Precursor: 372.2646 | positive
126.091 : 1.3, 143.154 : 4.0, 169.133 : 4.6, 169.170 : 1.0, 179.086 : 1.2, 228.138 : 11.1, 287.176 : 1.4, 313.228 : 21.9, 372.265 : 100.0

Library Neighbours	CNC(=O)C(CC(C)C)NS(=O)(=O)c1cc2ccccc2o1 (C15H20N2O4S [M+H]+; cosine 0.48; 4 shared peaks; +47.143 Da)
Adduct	[M+H]+
Candidate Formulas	C22H33N3O2 (+0.1 ppm), C14H35ClFN7O (-0.6 ppm), C17H33F4N3O (+3.6 ppm); 14 CHNOPSFCl formulas within 5 ppm
Formula	C22H33N3O2
Fragments	313.228 C20H29N2O+, 228.138 C15H18NO+, 169.133 C9H17N2O+
Groups	amide, tertiary amine, benzene ring, piperidine, pyrrolidine
Smiles	CC(=O)NC(CC(=O)N1CCCC1CN1CCCCC1)c1ccc(C)cc1
Instrument	Orbitrap ID-X
Collision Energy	NCE 20
